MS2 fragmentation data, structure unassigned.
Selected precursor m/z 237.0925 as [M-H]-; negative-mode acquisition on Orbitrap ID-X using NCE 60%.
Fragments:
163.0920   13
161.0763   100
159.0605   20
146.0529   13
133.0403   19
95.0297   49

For [M-H]- the neutral molecule weighs 237.0925 + 1.0073 = 238.0998.
Within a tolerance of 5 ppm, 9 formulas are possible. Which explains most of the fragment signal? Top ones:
C7H16FN4O2P +1.2 ppm, 82%
C13H15FO3 -3.1 ppm, 91%
C6H12F2N6O2 +3.3 ppm, 91%
Parsimony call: C13H15FO3 (-3.1 ppm, RDBE 6) beats C6H12F2N6O2, which covers the fragments equally but needs more heteroatom kinds.
Major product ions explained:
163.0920 C11H12F-, loss of C2H2O3
161.0763 C11H10F-, loss of C2H4O3
159.0605 C11H8F-, loss of C2H6O3
146.0529 C10H7F-, loss of C3H7O3
95.0297 C6H4F-, loss of C7H10O3
Substructures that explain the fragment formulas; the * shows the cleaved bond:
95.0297 *c1ccc(F)cc1
Formula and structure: C13H15FO3; O=C(O)C1(Cc2ccc(F)cc2)CCOCC1
